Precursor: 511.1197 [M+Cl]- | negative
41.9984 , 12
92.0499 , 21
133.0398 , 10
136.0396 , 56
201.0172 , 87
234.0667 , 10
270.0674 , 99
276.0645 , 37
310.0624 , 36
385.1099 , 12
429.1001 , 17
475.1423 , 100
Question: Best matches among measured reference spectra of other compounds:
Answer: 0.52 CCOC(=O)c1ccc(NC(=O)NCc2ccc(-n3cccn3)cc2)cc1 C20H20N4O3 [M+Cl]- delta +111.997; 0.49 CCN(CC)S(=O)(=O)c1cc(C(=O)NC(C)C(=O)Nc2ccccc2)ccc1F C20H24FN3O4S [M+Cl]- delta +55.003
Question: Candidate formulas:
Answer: C25H27ClF2N2OS (+0.5 ppm), C25H21FN4O5 (+1.5 ppm), C20H22ClF5N6 (-2.4 ppm), C20H21F5N4O4 (+4.2 ppm); 175 CHNOPSFCl formulas within 5 ppm
Question: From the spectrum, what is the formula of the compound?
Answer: C25H21FN4O5
Question: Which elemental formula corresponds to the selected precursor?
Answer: C25H21ClFN4O5-
Question: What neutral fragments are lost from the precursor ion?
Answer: ClH (hydrogen chloride) to 475.1423
Question: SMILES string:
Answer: c1cccc(NC(=O)Cn2c(=O)n(Cc3ccc(F)cc3)c(=O)c3ncccc32)c1C(=O)OCC
Question: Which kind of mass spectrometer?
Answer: Orbitrap ID-X, MSn scans merged into one pseudo-MS2
Question: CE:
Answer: stepped or merged NCE 15/20/40/60
